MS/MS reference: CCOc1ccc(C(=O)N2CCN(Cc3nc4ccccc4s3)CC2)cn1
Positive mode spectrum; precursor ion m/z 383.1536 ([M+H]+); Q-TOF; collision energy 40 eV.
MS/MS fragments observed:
Major (> 30 %): 150.055 122.024. Moderate (5–30 %): 248.140 94.029. Minor (≤ 5 %): 148.022.
CCS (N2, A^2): 197.7
